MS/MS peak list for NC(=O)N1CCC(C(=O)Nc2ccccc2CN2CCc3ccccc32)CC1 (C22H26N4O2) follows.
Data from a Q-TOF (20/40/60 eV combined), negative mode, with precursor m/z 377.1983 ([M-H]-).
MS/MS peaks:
116.0509 10
118.0667 11
132.0460 10
215.1180 3
216.1271 8
334.1931 100
